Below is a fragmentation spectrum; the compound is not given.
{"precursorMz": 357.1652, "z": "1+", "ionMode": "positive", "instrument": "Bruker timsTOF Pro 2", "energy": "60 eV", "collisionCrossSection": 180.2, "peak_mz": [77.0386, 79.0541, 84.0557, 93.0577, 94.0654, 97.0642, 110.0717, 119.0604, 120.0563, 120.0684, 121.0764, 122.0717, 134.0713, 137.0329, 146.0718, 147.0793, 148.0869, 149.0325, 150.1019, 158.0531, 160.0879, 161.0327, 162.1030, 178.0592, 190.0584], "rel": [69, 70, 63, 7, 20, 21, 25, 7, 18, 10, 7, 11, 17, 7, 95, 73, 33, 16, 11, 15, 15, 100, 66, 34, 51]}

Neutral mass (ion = [M+H]+): 357.1652 - 1.0073 = 356.1579 Da.
68 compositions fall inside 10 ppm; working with C15H19F3N6O (+1.9 ppm; RDBE 8).
Peak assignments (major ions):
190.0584 C7H7F3N3+, loss of C8H13N3O
178.0592 C6H7F3N3+, loss of C9H13N3O
162.1030 C9H12N3+, loss of C6H8F3N3O
161.0327 C6H4F3N2+, loss of C9H16N4O
148.0869 C8H10N3+, loss of C7H10F3N3O
146.0718 C8H8N3+, loss of C7H12F3N3O
84.0557 C3H6N3+, loss of C12H14F3N3O
79.0541 C6H7+, loss of C9H13F3N6O
77.0386 C6H5+, loss of C9H15F3N6O
With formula C15H19F3N6O, the structure that explains the spectrum is Cc1nc(NCC2CC(c3nncn3C)CC2O)cc(C(F)(F)F)n1.
